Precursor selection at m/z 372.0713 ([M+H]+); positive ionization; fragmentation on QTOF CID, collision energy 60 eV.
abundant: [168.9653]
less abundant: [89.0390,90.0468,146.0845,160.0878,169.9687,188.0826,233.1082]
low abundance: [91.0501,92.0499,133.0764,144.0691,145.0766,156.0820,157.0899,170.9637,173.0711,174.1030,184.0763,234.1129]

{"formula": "C18H18BrN3O", "rdbe": "11", "groups": "tertiary amine, benzene ring, pyridine, pyrimidine, aryl bromide", "smiles": "c1cc2nc(CN(C)Cc3ccc(Br)cc3)cc(=O)n2cc1C"}
